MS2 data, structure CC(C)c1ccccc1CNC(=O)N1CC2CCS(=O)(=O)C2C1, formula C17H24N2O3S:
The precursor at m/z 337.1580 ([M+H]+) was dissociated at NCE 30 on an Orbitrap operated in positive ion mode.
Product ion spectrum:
ABUNDANT: [133.1011 [C10H13+] 162.0583 [C6H12NO2S+]]
LESS ABUNDANT: [105.0698 [C8H9+] 206.0481]
LOW ABUNDANCE: [217.0642 [C8H13N2O3S+]]
